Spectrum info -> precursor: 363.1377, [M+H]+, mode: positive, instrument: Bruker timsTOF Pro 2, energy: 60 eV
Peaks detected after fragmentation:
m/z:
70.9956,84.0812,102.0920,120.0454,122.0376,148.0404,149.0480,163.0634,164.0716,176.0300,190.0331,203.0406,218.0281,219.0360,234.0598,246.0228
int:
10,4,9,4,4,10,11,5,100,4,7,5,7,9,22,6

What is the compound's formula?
C18H22N2O4S
SMILES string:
s1cc(CC(=O)N2CCOC(C)C2)nc1-c1ccc(OC)c(OC)c1
